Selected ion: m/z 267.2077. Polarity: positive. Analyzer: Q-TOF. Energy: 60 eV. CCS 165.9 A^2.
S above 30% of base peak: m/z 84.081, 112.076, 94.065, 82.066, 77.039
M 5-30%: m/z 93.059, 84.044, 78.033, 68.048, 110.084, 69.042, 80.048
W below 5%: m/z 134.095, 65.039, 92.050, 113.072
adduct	[M+H]+
formula	C15H26N2O2
rdbe	4
groups	amide; piperidine
smiles	CC(C)(C)C(=O)N1CCC(C(=O)NCC2CC2)CC1
